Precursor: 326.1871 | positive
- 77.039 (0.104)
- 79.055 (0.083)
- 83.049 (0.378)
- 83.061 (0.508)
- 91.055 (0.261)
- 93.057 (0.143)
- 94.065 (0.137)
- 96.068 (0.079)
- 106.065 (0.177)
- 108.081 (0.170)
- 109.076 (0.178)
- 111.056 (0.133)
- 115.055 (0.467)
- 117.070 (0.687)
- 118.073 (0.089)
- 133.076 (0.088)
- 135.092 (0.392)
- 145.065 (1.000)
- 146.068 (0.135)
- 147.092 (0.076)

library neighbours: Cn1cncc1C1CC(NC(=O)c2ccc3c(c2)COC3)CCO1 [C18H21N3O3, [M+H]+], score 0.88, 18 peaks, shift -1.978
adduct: [M+H]+
formula: C19H23N3O2
fragments: 145.065 C10H9O+; 135.092 C8H11N2+; 117.070 C9H9+; 115.055 C9H7+; 109.076 C6H9N2+; 91.055 C7H7+; 83.061 C4H7N2+; 83.049 C5H7O+
smiles: c1ncc(C2CC(NC(=O)c3ccc4c(c3)CCC4)CCO2)n1C
instrument: Bruker timsTOF Pro 2
collision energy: 60 eV
ccs: 187.9
